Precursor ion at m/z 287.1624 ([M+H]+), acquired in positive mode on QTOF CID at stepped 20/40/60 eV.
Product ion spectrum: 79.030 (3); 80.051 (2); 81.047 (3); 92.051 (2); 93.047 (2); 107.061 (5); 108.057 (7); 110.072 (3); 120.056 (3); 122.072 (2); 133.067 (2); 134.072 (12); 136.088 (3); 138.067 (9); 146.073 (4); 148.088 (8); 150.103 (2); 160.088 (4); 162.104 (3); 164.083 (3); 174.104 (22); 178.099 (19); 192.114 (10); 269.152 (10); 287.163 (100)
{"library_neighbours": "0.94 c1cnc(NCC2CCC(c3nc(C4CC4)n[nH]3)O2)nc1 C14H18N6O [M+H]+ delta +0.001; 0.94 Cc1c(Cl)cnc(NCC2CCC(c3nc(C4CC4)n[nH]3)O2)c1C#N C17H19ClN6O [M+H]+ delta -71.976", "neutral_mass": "286.1542", "formula": "C14H18N6O", "rdbe": "9", "smiles": "c1cnc(NCC2CCC(c3nc(C4CC4)n[nH]3)O2)cn1"}
